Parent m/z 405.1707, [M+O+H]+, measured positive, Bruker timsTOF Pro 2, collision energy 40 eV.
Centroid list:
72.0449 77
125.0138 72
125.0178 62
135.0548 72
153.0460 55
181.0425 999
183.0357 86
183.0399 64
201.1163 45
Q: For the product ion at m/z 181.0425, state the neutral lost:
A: C10H16N4O2
Q: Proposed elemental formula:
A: C20H25ClN4O2
Q: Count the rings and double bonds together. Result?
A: 10
Q: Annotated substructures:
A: amide; benzene ring; pyrazole; aryl chloride
Q: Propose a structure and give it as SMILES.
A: CC(C)c1ccc(C(=O)N2CCc3c(cnn3C)C2C(=O)N(C)C)cc1Cl
Q: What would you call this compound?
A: 5-[3-chloro-4-(propan-2-yl)benzoyl]-N,N,1-trimethyl-1H,4H,5H,6H,7H-pyrazolo[4,3-c]pyridine-4-carboxamide
